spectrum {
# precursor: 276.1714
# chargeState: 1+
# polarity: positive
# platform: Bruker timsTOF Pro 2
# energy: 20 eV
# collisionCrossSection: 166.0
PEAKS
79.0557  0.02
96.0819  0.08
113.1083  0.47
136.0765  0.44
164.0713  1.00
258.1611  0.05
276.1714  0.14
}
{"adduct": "[M+H]+", "neutral_mass": "275.1634", "precursor_ion": "C15H22N3O2+", "fragments": "164.0713 C9H10NO2+, 136.0765 C8H10NO+, 113.1083 C6H13N2+", "formula": "C15H21N3O2", "rdbe": "7", "groups": "amide; primary amine; pyridine; pyrrolidine", "smiles": "Cc1cc(C)c(CC(=O)N2CC3CCC3(N)C2)c(=O)[nH]1"}
